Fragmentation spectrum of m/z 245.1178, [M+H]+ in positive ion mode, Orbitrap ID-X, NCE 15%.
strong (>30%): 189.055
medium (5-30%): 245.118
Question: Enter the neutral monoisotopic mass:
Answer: 244.1099
Question: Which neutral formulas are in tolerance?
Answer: C7H18ClFN4O2 (+1.2 ppm), C15H16O3 (+2.4 ppm), C13H18F2S (+3.3 ppm); 7 CHNOPSFCl formulas within 5 ppm
Question: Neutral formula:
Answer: C15H16O3
Question: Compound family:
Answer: Phenylpropanoids and polyketides / Coumarins and derivatives
Question: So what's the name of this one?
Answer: Osthole
Question: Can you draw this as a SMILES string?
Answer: COc1ccc2ccc(=O)oc2c1CC=C(C)C
Question: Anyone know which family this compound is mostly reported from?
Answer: Apiaceae
